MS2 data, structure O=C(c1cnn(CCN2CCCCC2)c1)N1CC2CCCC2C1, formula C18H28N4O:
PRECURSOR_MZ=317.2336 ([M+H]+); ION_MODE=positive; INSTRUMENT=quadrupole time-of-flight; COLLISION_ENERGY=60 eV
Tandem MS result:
(69.0704, 8)
(84.0811, 12)
(110.0969, 4)
(112.1129, 100)
CCS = 188.5
